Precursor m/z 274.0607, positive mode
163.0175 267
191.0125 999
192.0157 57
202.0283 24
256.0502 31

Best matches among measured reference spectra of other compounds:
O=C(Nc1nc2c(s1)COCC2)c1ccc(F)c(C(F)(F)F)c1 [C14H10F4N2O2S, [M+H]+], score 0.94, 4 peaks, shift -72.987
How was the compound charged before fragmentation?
[M+H]+
So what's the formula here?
C11H7F4N3O
Fragment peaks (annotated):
256.0502 C11H6F4N3+, 191.0125 C8H3F4O+, 163.0175 C7H3F4+
Structure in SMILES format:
c1(C(F)(F)F)cccc(C(=O)Nc2cn[nH]c2)c1F
Compound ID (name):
2-fluoro-N-(1H-pyrazol-4-yl)-3-(trifluoromethyl)benzamide
Instrument:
Bruker timsTOF Pro 2
Which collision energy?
40 eV
